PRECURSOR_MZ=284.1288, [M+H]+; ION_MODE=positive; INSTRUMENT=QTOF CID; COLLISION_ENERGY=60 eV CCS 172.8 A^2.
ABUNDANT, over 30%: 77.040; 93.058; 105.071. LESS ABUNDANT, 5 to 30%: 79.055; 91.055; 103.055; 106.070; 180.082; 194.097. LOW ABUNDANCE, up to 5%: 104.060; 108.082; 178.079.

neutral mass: 283.1208
candidate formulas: C17H17NO3 (+2.4 ppm), C12H18ClN5O (+5.4 ppm), C11H19F2NO5 (-5.7 ppm), C15H14FN5 (-6.4 ppm); 24 CHNOPSFCl formulas within 10 ppm
formula: C17H17NO3
fragments: 194.097 C14H12N+; 108.082 C7H10N+; 105.071 C8H9+; 103.055 C8H7+; 93.058 C6H7N+; 91.055 C7H7+; 79.055 C6H7+; 77.040 C6H5+
rdbe: 10
smiles: Cc1cccc(CC(=O)Nc2ccc(C)c(C(=O)O)c2)c1
name: 2-methyl-5-[2-(3-methylphenyl)acetamido]benzoic acid
